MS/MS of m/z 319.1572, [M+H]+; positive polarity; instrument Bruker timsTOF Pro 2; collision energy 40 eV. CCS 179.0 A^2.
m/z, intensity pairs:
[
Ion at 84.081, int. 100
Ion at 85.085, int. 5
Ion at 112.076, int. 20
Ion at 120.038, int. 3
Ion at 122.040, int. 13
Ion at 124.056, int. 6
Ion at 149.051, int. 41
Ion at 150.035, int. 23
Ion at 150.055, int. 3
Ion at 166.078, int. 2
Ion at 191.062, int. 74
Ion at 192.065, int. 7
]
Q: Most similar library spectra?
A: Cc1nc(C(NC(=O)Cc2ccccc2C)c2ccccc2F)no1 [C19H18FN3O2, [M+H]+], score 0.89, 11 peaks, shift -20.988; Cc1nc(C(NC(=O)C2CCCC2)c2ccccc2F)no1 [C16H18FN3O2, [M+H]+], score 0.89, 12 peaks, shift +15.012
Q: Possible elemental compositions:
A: C15H26O5S (-0.5 ppm), C8H21ClF2N8O (+1.4 ppm), C16H19FN4O2 (+2.3 ppm), C16H27FOS2 (+3.7 ppm); 38 CHNOPSFCl formulas within 10 ppm
Q: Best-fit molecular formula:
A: C16H19FN4O2
Q: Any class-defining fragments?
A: 84.081 = tetrahydropyridinium (piperidine type)
Q: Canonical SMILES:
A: Cc1nc(C(NC(=O)C2CCCNC2)c2ccccc2F)no1
Q: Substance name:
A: N-[(2-fluorophenyl)(5-methyl-1,2,4-oxadiazol-3-yl)methyl]piperidine-3-carboxamide
